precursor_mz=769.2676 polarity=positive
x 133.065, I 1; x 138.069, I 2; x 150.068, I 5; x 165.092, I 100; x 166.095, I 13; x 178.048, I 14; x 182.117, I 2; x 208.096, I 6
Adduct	[2M+H]+
Neutral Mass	384.1297
Formula	C18H19F3N2O4
Fragments	208.096 C11H14NO3+; 178.048 C7H7F3NO+; 165.092 C10H13O2+
Name	3-[2-(3,4-dimethoxyphenyl)ethyl]-1-[4-(trifluoromethoxy)phenyl]urea
Smiles	COc1ccc(CCNC(=O)Nc2ccc(OC(F)(F)F)cc2)cc1OC
Instrument	Bruker timsTOF Pro 2
Collision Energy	60 eV
Ccs	261.8
